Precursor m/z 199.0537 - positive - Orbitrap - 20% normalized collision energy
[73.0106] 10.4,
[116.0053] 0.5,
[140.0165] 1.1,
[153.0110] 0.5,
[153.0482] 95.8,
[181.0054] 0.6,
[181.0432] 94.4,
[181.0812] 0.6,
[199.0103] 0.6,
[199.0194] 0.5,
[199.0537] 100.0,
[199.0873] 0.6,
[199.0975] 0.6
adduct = [M+H]+
neutral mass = 198.0463
formula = C8H10N2O2S
precursor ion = C8H11N2O2S+
neutral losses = H2O (water) to 181.0432, CH2O2 (formic acid (or H2O + CO)) to 153.0482
rdbe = 5
smiles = Cc1nsc(NC2CC2)c1C(=O)O
